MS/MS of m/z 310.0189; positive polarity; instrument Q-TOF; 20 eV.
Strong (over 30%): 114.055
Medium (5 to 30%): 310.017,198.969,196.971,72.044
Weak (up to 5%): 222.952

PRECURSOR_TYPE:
[M+H]+
What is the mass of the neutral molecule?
309.0113
PRECURSOR_FORMULA:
C12H13BrN3O2+
Give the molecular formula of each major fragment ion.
196.971 C7H6BrN2+, 72.044 C3H6NO+
m/z 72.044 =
C3H6NO+
Assign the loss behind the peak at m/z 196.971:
C5H7NO2
Suggest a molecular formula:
C12H12BrN3O2
Calc. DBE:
8
Which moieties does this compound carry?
amide, benzene ring, aryl bromide
SMILES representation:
CCNC(=O)Cc1nc(-c2cccc(Br)c2)no1
